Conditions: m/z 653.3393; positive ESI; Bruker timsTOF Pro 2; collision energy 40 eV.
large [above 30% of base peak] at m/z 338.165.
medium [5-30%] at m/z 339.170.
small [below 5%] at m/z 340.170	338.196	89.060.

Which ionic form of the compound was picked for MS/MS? [2M+Na]+
What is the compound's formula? C18H22FN3O
State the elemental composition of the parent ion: C36H44F2N6NaO2+
